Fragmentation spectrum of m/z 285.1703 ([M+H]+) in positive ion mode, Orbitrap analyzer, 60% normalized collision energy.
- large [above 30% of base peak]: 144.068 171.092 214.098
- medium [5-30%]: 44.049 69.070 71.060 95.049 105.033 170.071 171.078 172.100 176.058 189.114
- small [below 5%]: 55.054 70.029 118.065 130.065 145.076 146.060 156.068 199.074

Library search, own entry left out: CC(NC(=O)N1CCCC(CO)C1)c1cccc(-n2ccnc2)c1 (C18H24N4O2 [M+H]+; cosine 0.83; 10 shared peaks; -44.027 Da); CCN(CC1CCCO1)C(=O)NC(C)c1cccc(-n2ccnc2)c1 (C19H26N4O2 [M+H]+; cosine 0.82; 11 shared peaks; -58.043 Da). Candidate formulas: C8H24N6O3S (-0.1 ppm), C16H28S2 (-0.8 ppm), C12H25FO6 (-1.7 ppm), C16H20N4O (-2.4 ppm), C8H22ClFN8 (-3.4 ppm); 9 CHNOPSFCl formulas within 5 ppm. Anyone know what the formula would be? C16H20N4O. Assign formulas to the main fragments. 214.098 C12H12N3O+; 172.100 C11H12N2+; 171.092 C11H11N2+; 171.078 C10H9N3+; 170.071 C10H8N3+; 144.068 C9H8N2+; 71.060 C3H7N2+; 44.049 C2H6N+. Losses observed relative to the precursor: C4H9N (pyrrolidine) to 214.098. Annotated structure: CC(NC(=O)N1CCCC1)c1ccc(-n2ccnc2)cc1.
